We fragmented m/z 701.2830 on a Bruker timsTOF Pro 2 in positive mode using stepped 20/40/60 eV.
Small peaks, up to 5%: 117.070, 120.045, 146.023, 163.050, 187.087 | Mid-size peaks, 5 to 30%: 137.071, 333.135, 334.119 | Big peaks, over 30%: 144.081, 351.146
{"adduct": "[2M+H]+", "formula": "C19H18N4O3", "smiles": "NC(=O)c1ccc(NC(=O)C(=O)NCCc2c[nH]c3ccccc23)cc1"}
